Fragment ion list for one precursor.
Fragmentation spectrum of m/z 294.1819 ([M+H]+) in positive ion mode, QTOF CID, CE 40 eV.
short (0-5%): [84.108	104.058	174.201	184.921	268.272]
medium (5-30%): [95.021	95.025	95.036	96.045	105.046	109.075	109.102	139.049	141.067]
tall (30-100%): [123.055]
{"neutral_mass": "293.1739", "precursor_ion": "C15H24N3O3+", "fragments": "123.055 C6H7N2O+, 105.046 C6H5N2+, 96.045 C5H6NO+", "formula": "C15H23N3O3", "rdbe": "6", "groups": "carboxylic acid, amide, pyrazole", "smiles": "CCn1cc(C(=O)NCC(C(=O)O)C2CCCCC2)cn1"}
